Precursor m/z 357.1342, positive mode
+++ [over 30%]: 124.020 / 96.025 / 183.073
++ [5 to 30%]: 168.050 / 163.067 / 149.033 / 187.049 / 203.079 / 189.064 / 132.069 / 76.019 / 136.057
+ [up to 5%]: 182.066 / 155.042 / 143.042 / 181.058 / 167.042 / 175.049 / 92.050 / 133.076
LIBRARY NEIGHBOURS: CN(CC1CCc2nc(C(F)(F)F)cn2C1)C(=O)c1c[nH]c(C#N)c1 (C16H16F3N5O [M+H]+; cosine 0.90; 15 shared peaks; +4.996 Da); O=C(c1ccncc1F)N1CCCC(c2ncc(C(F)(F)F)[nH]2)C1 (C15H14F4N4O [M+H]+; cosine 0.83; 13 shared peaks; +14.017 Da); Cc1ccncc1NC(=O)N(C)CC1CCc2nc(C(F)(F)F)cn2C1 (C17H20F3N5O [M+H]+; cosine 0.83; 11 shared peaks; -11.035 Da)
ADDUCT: [M+H]+
FORMULA: C16H16F4N4O
SMILES: CN(CC1CCc2nc(C(F)(F)F)cn2C1)C(=O)c1ccncc1F
INSTRUMENT: Bruker timsTOF Pro 2
COLLISION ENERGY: 60 eV
CCS: 173.3
